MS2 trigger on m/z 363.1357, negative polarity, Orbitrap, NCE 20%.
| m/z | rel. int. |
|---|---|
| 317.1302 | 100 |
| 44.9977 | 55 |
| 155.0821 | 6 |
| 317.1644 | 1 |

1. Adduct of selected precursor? [M+HCOO]-
2. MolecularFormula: C17H19FN2O3
3. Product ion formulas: 317.1302 C17H18FN2O3-, 155.0821 C7H11N2O2-
4. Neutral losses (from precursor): CH2O2 (formic acid from the adduct) to 317.1302
5. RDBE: 9
6. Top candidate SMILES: Cc1c(CNC(=O)C2CCN(C)C(=O)C2)oc2ccc(F)cc12
7. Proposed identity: N-[(5-fluoro-3-methyl-1-benzofuran-2-yl)methyl]-1-methyl-2-oxopiperidine-4-carboxamide
